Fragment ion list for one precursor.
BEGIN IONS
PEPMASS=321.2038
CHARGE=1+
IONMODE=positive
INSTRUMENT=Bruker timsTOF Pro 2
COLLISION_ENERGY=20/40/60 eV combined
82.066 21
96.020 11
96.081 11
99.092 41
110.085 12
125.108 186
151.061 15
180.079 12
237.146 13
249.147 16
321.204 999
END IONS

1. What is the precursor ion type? [M+H]+
2. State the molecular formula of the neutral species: C15H24N6O2
3. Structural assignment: C(NC(=O)c1cn(C2CCOCC2)nn1)C1CN2CCN1CC2
4. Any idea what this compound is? N-({1,4-diazabicyclo[2.2.2]octan-2-yl}methyl)-1-(oxan-4-yl)-1H-1,2,3-triazole-4-carboxamide
